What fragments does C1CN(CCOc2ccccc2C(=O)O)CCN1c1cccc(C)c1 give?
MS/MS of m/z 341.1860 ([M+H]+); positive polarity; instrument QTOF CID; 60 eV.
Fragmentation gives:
(84.0812, 22%);
(91.0547, 100%);
(118.0657, 78%);
(130.0655, 16%);
(131.0729, 15%);
(132.0813, 10%);
(134.0971, 44%);
(144.0810, 14%);
(146.0967, 24%);
(159.0924, 26%);
(173.1078, 22%);
(174.1155, 26%)
Ion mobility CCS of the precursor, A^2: 184.2
